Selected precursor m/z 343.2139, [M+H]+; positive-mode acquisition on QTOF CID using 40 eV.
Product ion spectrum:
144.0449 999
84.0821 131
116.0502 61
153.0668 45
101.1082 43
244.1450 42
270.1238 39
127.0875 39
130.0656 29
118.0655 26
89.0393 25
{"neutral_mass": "342.2056", "formula": "C19H26N4O2", "smiles": "CC(C)(C)NC(=O)N1CCC(NC(=O)c2cc3ccccc3[nH]2)CC1"}
